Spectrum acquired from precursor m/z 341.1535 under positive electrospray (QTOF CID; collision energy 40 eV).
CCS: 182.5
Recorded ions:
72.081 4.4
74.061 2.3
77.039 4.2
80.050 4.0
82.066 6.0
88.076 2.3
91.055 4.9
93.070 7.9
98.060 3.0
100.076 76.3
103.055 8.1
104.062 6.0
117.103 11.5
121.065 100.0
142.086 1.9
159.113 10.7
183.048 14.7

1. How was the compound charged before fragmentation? [M+H]+
2. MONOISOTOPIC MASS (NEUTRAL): 340.1457
3. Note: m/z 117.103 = C5H13N2O+
4. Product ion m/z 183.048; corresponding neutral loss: C7H14N2O2
5. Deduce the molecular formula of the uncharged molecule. C16H24N2O4S
6. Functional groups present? amide; tertiary amine; benzene ring; morpholine
7. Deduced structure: c1cc(S(C)(=O)=O)ccc1C(C)N1CCOC(CNC(C)=O)C1
